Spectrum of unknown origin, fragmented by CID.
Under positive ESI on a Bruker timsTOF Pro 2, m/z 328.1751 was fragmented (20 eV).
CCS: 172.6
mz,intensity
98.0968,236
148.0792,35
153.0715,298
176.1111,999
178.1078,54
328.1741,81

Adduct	[M+H]+
Formula	C17H26FNO2S
Rdbe	5
Smiles	CCS(=O)C1CCCCC1NC(C)c1ccc(F)c(OC)c1
Name	2-(ethanesulfinyl)-N-[1-(4-fluoro-3-methoxyphenyl)ethyl]cyclohexan-1-amine
